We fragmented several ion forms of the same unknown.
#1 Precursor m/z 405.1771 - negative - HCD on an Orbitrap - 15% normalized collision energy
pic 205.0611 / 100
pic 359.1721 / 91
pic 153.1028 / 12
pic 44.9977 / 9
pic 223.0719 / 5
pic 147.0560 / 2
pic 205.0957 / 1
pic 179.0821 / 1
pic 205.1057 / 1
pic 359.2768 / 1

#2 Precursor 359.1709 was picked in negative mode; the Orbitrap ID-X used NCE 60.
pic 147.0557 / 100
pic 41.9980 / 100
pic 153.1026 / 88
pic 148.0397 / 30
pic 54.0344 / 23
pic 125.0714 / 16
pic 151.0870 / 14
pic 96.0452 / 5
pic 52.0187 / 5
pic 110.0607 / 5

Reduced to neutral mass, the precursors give 360.1789 from 405.1771 as [M+HCOO]-, 360.1782 from 359.1709 as [M-H]-.
Which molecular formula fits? C18H24N4O4
Peak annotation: from the [M+HCOO]- precursor, 359.1721 C18H23N4O4-, 205.0611 C10H9N2O3-, 153.1028 C8H13N2O-
Candidate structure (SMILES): NC(=O)COc1cccc(CNC(=O)N2CCCC2C(=O)NC2CC2)c1
